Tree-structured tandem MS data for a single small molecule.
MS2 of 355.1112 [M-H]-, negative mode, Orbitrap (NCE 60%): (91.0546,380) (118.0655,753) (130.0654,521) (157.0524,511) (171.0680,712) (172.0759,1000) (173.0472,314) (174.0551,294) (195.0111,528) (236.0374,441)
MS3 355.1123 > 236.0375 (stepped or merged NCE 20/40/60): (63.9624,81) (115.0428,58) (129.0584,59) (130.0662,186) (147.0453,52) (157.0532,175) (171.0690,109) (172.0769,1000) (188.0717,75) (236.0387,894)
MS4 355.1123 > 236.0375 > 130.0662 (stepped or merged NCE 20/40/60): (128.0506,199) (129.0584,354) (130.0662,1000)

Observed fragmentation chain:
C19H19N2O3S- -(C8H9N)-> C11H10NO3S- -(C2H2O3S)-> C9H8N-
FORMULA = C19H20N2O3S
NAME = 4-(3,5-DIMETHYL-1,2-OXAZOL-4-YL)-N-(2-PHENYLETHYL)BENZENE-1-SULFONAMIDE
SMILES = Cc1noc(C)c1-c1ccc(S(=O)(=O)NCCc2ccccc2)cc1
